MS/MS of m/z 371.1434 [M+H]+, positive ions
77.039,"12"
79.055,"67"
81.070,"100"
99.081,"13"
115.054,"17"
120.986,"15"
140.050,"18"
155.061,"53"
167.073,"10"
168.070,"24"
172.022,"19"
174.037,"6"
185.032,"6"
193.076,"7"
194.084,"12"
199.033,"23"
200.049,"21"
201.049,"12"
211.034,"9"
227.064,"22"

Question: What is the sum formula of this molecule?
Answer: C20H22N2O3S
Question: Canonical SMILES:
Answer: CC(OCC1CCCCO1)C(=O)Nc1sc(-c2ccccc2)cc1C#N
Question: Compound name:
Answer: N-(3-cyano-5-phenylthiophen-2-yl)-2-[(oxan-2-yl)methoxy]propanamide
Question: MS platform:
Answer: Bruker timsTOF Pro 2
Question: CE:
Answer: 60 eV
Question: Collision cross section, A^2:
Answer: 192.0
